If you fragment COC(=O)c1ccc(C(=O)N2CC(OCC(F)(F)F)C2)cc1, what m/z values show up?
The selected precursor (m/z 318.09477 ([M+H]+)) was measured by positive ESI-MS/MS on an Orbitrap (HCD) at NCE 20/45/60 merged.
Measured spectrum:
# mz abundance
318.09511 1.00
163.03866 0.86
160.03900 0.03
153.05426 0.04
135.04373 0.16
116.04916 0.04
113.02059 0.04
103.01746 0.11
91.05389 0.04
56.01288 0.05
